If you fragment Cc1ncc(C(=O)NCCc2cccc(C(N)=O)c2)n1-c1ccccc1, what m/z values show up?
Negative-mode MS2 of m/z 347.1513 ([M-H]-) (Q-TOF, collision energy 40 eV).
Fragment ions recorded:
81.0457|100% 200.0829|54% 200.0880|9%
Collision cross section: 177.2
